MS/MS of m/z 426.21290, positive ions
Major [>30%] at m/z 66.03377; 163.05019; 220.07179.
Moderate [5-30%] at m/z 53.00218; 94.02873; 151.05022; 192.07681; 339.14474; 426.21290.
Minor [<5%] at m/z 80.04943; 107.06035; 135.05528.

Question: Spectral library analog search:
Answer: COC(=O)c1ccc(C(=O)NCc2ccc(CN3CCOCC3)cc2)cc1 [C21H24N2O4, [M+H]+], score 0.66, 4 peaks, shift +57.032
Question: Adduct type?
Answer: [M+H]+
Question: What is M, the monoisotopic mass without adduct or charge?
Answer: 425.2063
Question: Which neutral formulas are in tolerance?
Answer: C22H27N5O4 (-1.6 ppm), C16H32ClN5O6 (+3.6 ppm), C22H32FNO4S (+4.7 ppm); 47 CHNOPSFCl formulas within 5 ppm
Question: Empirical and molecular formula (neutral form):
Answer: C22H27N5O4
Question: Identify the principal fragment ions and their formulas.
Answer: 220.07179 C10H10N3O3+, 192.07681 C9H10N3O2+, 163.05019 C8H7N2O2+, 66.03377 C4H4N+, 53.00218 C3HO+
Question: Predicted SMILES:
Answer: Cn1c(=O)c2cc(C(=O)Nc3ccc(CCN4CCOCC4)cc3)n(C)c2n(C)c1=O
Question: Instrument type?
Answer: Orbitrap ID-X, MSn scans merged into one pseudo-MS2
Question: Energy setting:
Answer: NCE 20/40/45/60 merged
